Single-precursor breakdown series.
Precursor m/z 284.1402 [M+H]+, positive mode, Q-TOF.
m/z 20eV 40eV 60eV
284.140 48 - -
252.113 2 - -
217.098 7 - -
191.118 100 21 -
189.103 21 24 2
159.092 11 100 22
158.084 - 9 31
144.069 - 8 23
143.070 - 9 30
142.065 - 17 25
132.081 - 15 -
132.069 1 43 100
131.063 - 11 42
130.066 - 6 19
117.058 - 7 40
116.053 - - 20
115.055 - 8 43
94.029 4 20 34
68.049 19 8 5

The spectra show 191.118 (C11H15N2O+) as the strongest signal at low energy, with 132.069 (C8H8N2+) taking its place at high energy.
1. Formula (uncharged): C16H17N3O2
2. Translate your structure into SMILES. COCCn1ccc2cc(NC(=O)c3ccc[nH]3)ccc21
3. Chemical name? N-[1-(2-methoxyethyl)-1H-indol-5-yl]-1H-pyrrole-2-carboxamide
